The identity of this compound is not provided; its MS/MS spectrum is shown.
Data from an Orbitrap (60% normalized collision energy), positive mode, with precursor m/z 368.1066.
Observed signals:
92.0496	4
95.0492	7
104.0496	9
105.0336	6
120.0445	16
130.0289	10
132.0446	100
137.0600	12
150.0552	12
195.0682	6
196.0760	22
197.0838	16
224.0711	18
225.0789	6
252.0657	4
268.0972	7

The [M+H]+ assignment implies a neutral mass of 368.1066 - 1.0073 = 367.0993 Da.
59 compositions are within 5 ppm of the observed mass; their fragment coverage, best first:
C10H19FN7O3PS +0.4 ppm, 100%
C19H17N3O3S +0.7 ppm, 100%
C17H19FNO5P +2.3 ppm, 98%
C16H18FN3O4S -2.4 ppm, 98%
C14H12F3N7O2 -3.1 ppm, 96%
Fragment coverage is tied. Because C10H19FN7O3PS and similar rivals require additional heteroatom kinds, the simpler C19H17N3O3S is chosen (+0.7 ppm; RDBE 13).
Given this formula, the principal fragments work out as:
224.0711 C14H10NO2+, loss of C5H8N2OS
197.0838 C13H11NO+, loss of C6H7N2O2S
196.0760 C13H10NO+, loss of C6H8N2O2S
150.0552 C8H8NO2+, loss of C11H10N2OS
137.0600 C8H9O2+, loss of C11H9N3OS
132.0446 C8H6NO+, loss of C11H12N2O2S
130.0289 C8H4NO+, loss of C11H14N2O2S
120.0445 C7H6NO+, loss of C12H12N2O2S
104.0496 C7H6N+, loss of C12H12N2O3S
The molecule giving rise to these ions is COc1cccc(C=Nc2ccccc2C(=O)Nc2nccs2)c1OC (C19H17N3O3S).
